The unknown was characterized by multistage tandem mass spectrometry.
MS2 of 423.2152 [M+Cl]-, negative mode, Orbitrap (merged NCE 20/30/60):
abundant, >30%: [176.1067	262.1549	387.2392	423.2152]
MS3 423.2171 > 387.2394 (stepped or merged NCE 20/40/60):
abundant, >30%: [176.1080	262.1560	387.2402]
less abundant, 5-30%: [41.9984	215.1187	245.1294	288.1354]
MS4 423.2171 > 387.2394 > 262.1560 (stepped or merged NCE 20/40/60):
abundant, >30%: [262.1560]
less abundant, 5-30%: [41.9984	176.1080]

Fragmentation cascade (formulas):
C21H32ClN4O3- -(ClH)-> C21H31N4O3- -(C7H11NO)-> C14H20N3O2-
Formula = C21H32N4O3
Smiles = CC(C)(C)C(=O)Nc1ccc(C(=O)NCCNC(=O)NC2CCCCC2)cc1
